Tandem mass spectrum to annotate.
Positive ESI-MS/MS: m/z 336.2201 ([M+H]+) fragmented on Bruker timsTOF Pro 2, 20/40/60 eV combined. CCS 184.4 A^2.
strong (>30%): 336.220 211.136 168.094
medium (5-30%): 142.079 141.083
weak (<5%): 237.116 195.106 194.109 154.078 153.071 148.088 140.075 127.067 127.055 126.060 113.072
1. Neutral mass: 335.2121
2. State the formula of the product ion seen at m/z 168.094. C8H11FN3+
3. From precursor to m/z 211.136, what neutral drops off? C7H11NO
4. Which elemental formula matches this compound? C17H26FN5O
5. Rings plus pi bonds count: 7
6. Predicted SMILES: CCc1ncnc(N2CCN(C(=O)NC3CCCCC3)CC2)c1F
